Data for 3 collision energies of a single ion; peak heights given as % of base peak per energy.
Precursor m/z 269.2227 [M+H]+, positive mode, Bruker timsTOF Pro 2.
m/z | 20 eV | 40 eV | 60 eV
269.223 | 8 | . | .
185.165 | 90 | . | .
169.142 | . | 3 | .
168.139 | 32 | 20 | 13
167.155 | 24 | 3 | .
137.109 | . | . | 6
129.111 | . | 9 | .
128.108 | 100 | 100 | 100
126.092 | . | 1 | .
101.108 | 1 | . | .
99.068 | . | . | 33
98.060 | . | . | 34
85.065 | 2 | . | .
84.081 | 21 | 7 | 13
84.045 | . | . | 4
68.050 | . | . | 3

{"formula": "C15H28N2O2", "smiles": "CCC(C)C(=O)NCCN(C(=O)C(C)CC)C1CC1"}
